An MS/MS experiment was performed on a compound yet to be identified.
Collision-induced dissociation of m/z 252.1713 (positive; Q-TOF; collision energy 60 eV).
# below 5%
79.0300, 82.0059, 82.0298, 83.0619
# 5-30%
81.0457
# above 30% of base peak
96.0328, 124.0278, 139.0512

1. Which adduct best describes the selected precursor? [M+H]+
2. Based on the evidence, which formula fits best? C13H21N3O2
3. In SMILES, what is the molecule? COc1cc(C(=O)N2CC(C(C)(C)C)C2)nn1C
